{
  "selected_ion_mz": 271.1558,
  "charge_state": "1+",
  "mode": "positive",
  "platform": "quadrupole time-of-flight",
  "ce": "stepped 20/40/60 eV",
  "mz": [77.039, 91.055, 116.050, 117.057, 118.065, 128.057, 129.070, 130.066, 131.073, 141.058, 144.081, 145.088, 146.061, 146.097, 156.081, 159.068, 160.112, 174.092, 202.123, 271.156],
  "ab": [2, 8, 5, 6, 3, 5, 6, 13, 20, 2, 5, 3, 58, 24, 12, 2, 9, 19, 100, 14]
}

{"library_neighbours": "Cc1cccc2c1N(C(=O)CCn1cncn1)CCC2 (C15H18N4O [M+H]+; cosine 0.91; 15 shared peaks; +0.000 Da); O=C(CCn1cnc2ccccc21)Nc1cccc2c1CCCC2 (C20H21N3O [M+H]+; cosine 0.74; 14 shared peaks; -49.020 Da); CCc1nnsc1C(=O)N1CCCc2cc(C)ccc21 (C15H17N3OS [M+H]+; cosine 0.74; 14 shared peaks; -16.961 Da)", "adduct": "[M+H]+", "candidate_formulas": "C15H18N4O (+1.7 ppm), C15H26S2 (+3.4 ppm), C14H22O5 (+6.7 ppm), C12H24F2O2S (+7.5 ppm); 16 CHNOPSFCl formulas within 10 ppm", "formula": "C15H18N4O", "fragments": "202.123 C13H16NO+, 174.092 C11H12NO+, 146.097 C10H12N+, 146.061 C9H8NO+, 131.073 C9H9N+", "diagnostic_ions": "91.055 = benzyl/tropylium", "smiles": "Cc1ccc2c(c1)CCCN2C(=O)CCn1cncn1"}
